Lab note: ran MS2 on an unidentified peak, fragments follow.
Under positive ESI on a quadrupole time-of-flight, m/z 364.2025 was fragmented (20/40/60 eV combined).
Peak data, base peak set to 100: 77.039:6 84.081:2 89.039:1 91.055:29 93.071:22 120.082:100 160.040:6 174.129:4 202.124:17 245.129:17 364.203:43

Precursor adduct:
[M+H-CH3OH]+
Give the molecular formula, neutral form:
C23H29N3O3
Annotated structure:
COCc1ccccc1CNC(=O)NCc1ccc(C(=O)N2CCCCC2)cc1
